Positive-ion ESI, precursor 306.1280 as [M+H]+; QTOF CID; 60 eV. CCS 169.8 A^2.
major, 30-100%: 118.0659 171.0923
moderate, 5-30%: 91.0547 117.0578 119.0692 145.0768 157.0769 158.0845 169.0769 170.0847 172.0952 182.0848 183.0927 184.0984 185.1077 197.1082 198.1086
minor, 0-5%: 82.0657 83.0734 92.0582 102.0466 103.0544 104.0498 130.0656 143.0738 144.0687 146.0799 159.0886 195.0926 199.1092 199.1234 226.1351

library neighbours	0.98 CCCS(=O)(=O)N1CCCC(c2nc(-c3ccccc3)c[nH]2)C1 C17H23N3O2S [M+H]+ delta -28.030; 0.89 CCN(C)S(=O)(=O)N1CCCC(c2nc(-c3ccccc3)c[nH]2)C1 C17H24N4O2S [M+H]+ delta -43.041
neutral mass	305.1198
candidate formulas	C9H18F3N3O5 (+2.8 ppm), C15H19N3O2S (+3.0 ppm), C12H18ClF2N5 (-3.8 ppm), C10H20ClN7S (+5.8 ppm), C12H23N3O2S2 (-8.0 ppm); 41 CHNOPSFCl formulas within 10 ppm
formula	C15H19N3O2S
groups	sulfonamide; benzene ring; piperidine; imidazole
smiles	n1c(-c2ccccc2)c[nH]c1C1CCCN(S(C)(=O)=O)C1
